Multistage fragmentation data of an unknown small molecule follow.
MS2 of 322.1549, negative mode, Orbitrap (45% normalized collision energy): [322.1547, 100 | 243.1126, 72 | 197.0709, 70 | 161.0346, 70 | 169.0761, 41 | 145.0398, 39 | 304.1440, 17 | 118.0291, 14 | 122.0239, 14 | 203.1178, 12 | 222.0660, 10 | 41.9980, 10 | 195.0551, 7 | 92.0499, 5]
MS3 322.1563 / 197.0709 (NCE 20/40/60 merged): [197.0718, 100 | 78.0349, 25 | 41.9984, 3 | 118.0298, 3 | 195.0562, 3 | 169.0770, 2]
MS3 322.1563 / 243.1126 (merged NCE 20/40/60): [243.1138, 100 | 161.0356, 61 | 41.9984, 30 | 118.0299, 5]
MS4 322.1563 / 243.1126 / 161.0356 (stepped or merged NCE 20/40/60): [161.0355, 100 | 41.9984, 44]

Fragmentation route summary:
C19H20N3O2-, minus C7H11NO gives C12H9N2O-
C19H20N3O2-, minus C5H5N gives C14H15N2O2-, minus C6H10 gives C8H5N2O2-
Precursor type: [M-H]-
Formula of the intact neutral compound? C19H21N3O2
Propose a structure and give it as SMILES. c1(C(=O)NC2CCCCC2)ccccc1NC(=O)c1ccncc1
Compound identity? N-[2-(cyclohexylcarbamoyl)phenyl]pyridine-4-carboxamide
